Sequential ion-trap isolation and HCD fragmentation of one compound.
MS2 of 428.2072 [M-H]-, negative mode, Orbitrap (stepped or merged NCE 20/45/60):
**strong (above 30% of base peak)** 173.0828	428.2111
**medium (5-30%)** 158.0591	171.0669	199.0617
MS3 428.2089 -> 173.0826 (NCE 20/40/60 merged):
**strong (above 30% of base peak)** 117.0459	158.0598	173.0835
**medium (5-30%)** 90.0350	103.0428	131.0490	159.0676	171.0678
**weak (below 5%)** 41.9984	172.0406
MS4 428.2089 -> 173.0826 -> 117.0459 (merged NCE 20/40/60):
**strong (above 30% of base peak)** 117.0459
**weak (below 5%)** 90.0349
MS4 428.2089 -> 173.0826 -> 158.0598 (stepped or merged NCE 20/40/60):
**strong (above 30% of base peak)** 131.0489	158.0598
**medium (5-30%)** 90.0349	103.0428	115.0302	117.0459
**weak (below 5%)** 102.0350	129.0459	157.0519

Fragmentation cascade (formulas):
C25H26N5O2- -(C16H17NO2)-> C9H9N4- -(C2H4N2)-> C7H5N2-
C25H26N5O2- -(C16H17NO2)-> C9H9N4- -(CH3)-> C8H6N4-
1. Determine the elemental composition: C25H27N5O2
2. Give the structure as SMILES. C1C2CCCCC2N(C(=O)c2ccccc2)C1C(=O)Nc1cccc(-c2nncn2C)c1
